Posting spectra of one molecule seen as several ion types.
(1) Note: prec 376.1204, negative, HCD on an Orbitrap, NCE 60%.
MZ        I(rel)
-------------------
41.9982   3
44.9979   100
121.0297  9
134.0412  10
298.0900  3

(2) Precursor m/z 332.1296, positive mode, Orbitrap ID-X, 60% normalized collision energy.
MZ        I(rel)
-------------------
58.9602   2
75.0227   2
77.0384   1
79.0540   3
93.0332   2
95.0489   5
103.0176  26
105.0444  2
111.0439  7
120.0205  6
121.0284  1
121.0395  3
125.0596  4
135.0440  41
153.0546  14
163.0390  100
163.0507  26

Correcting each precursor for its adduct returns 331.1222 from 376.1204 as [M+HCOO]-; 331.1223 from 332.1296 as [M+H]+.
{"formula": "C18H18FNO4", "fragments": "from the [M+HCOO]- precursor, 134.0412 C8H5FN-, 121.0297 C7H5O2-, 44.9979 CHO2-, 41.9982 CNO-", "smiles": "COC(=O)c1ccc(C(=O)NCC(OC)c2cccc(F)c2)cc1"}
